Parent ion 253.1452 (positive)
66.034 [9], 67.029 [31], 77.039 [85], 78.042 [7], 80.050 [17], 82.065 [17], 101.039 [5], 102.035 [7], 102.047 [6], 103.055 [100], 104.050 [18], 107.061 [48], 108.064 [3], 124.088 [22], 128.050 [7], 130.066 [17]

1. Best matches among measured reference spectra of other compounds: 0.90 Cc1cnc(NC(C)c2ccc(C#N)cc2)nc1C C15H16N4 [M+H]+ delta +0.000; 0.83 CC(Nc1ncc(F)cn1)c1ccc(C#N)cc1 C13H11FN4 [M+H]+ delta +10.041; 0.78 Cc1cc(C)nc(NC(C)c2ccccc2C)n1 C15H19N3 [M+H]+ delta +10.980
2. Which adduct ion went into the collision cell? [M+H]+
3. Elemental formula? C15H16N4
4. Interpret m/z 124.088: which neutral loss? C9H7N
5. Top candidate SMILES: Cc1cc(C)nc(NC(C)c2ccc(C#N)cc2)n1
6. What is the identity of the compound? 4-{1-[(4,6-dimethylpyrimidin-2-yl)amino]ethyl}benzonitrile
7. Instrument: Bruker timsTOF Pro 2
8. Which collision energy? 60 eV
9. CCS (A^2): 161.9
